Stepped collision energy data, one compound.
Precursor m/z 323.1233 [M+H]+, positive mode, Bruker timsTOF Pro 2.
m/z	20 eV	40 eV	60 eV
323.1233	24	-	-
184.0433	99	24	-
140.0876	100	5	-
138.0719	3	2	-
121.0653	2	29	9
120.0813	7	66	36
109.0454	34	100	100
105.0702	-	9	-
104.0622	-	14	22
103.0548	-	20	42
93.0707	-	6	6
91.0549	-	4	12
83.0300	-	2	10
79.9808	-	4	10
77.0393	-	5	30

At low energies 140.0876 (C8H11FN+) dominates the spectrum; 109.0454 (C7H6F+) does so at high energies.
1. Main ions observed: 184.0433 C8H10NO2S+; 140.0876 C8H11FN+; 120.0813 C8H10N+; 109.0454 C7H6F+; 104.0622 C8H8+; 79.9808 H2NO2S+
2. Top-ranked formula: C16H19FN2O2S
3. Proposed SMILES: CC(c1ccc(S(N)(=O)=O)cc1)N(C)Cc1ccccc1F
